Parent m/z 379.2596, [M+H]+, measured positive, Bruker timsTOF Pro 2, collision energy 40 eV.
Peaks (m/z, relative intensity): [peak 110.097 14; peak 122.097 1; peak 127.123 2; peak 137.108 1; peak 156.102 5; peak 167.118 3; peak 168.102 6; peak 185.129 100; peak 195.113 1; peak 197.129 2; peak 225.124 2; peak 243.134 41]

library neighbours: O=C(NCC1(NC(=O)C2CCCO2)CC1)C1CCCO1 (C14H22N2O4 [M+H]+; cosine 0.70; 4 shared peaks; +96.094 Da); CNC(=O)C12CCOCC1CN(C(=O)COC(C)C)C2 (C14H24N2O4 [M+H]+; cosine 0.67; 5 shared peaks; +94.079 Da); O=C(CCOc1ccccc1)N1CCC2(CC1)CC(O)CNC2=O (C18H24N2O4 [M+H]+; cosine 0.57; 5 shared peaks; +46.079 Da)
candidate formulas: C21H34N2O4 (+1.2 ppm), C18H35FN2O5 (-1.8 ppm), C19H33F3N2O2 (+7.7 ppm), C17H38N4OS2 (+9.6 ppm), C17H36FN4O2P (-9.7 ppm); 28 CHNOPSFCl formulas within 10 ppm
formula: C21H34N2O4
smiles: O=C(COC1CCCC1)N1CC2CCCN(C(=O)COC3CCCC3)C2C1
